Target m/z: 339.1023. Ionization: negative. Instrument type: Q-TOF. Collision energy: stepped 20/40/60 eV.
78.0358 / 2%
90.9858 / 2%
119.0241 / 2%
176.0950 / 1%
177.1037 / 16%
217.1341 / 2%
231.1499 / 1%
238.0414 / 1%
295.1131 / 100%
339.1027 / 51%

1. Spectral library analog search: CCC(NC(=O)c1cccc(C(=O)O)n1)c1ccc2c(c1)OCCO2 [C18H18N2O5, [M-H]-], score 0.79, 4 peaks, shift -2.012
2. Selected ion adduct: [M-H]-
3. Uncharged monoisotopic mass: 340.1093
4. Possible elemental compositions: C15H20N2O5S (+0.8 ppm), C16H13FN6O2 (+3.5 ppm), C12H18F6O4 (-4.0 ppm), C19H12N6O (+6.8 ppm); 85 CHNOPSFCl formulas within 10 ppm
5. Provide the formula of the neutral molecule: C15H20N2O5S
6. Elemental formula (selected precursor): C15H19N2O5S-
7. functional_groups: carboxylic acid; amide; sulfone; pyridine
8. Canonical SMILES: S1(=O)(=O)CCC(N(CCCC)C(=O)c2ccc(C(=O)O)nc2)C1
9. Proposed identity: 5-[butyl(1,1-dioxo-1lambda6-thiolan-3-yl)carbamoyl]pyridine-2-carboxylic acid
